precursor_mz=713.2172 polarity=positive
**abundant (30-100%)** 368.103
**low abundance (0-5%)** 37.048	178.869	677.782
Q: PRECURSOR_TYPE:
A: [2M+Na]+
Q: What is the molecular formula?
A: C17H19N3O3S
Q: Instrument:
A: Bruker timsTOF Pro 2
Q: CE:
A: 20 eV
Q: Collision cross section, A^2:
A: 256.6
